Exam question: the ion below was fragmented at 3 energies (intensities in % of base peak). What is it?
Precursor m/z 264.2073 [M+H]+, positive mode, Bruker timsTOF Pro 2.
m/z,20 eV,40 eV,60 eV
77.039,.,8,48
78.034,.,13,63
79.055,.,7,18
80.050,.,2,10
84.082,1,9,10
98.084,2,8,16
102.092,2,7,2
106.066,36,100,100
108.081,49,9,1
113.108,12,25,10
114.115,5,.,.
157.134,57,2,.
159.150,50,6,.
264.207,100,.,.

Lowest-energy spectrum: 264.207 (C15H26N3O+) on top. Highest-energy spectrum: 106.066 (C7H8N+) on top.
{"fragments": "159.150 C8H19N2O+; 157.134 C8H17N2O+; 113.108 C6H13N2+; 108.081 C7H10N+; 106.066 C7H8N+; 98.084 C5H10N2+; 84.082 C5H10N+; 79.055 C6H7+", "formula": "C15H25N3O", "smiles": "CC(O)CN1CCN(C(C)c2cccnc2)CC1C"}
